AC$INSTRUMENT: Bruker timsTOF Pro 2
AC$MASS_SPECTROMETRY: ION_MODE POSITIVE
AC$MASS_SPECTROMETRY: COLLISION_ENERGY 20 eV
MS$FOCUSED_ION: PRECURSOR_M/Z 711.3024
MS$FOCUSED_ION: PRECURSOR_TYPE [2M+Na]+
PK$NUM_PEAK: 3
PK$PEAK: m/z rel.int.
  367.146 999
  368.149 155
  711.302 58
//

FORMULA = C19H24N2O2S
PRECURSOR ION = C38H48N4NaO4S2+
